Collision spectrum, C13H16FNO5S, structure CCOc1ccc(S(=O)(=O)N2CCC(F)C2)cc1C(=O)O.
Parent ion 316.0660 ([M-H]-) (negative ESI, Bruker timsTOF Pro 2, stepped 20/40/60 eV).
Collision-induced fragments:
strong (>30%): 244.0454 [C10H11FNO3S-] 228.0501 [C10H11FNO2S-] 139.9945
medium (5-30%): 272.0761 [C12H15FNO3S-] 168.9978 155.9889 [C6H4O3S-] 152.0193 [C4H7FNO2S-] 121.0296 [C7H5O2-] 108.0219 [C6H4O2-] 92.0280
weak (<5%): 105.0353 64.9703 [HO2S-]
Collision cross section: 168.3
